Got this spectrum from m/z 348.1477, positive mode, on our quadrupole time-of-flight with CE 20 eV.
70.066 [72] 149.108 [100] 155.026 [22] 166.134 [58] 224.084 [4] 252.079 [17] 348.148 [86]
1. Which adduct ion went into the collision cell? [M+H]+
2. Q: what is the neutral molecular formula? C18H22ClN3O2
3. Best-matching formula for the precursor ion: C18H23ClN3O2+
4. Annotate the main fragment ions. 252.079 C13H15ClNO2+; 166.134 C9H16N3+; 155.026 C8H8ClO+; 149.108 C9H13N2+; 70.066 C4H8N+
5. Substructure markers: 70.066 = pyrrolinium (proline/pyrrolidine immonium)
6. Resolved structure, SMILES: COc1cccc(Cl)c1CC(=O)N1CCCC1c1cnn(C)c1C
7. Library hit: 2-(2-chloro-6-methoxyphenyl)-1-[2-(1,5-dimethyl-1H-pyrazol-4-yl)pyrrolidin-1-yl]ethan-1-one
